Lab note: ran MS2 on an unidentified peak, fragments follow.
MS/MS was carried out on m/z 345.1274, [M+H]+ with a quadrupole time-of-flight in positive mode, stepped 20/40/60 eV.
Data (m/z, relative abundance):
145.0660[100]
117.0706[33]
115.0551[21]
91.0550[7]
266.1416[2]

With [M+H]+ as the ion type, we get M = 345.1274 - 1.0073 = 344.1201.
formula_candidates=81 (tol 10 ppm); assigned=C18H20N2O3S; error=+1.9 ppm; rdbe=10
Top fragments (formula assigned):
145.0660 C10H9O+, loss of C8H12N2O2S
117.0706 C9H9+, loss of C9H12N2O3S
115.0551 C9H7+, loss of C9H14N2O3S
91.0550 C7H7+, loss of C11H14N2O3S; benzyl/tropylium
For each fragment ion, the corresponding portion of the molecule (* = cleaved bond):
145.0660 *C(=O)c1cccc2c1CCC2
117.0706 *c1cccc2c1CCC2
115.0551 *c1cccc2c1CCC2
91.0550 *c1ccc(C)cc1*
On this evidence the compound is N-(2-methanesulfonamido-5-methylphenyl)-2,3-dihydro-1H-indene-4-carboxamide (C18H20N2O3S), SMILES Cc1ccc(NS(C)(=O)=O)c(NC(=O)c2cccc3c2CCC3)c1.
